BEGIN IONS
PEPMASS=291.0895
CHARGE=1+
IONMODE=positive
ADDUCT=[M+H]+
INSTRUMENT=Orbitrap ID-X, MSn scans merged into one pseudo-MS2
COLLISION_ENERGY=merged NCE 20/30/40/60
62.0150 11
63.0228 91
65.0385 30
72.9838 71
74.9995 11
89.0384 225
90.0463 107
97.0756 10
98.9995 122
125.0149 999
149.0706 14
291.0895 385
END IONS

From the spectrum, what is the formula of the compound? C15H15ClN2O2
Annotated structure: Cc1nn(Cc2ccccc2Cl)c(C)c1C=CC(=O)O
